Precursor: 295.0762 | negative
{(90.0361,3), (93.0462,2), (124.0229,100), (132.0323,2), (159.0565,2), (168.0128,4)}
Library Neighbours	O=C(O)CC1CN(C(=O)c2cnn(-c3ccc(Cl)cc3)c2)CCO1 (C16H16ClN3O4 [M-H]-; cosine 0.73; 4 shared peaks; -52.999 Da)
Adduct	[M-H]-
Formula	C13H16N2O4S
Fragments	168.0128 C7H6NO2S-; 124.0229 C6H6NS-
Groups	carboxylic acid; amide; morpholine; thiazole
Smiles	C1CC1c1nc(C(=O)N2CCOC(CC(=O)O)C2)cs1
Instrument	Bruker timsTOF Pro 2
Collision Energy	40 eV
Ccs	171.3
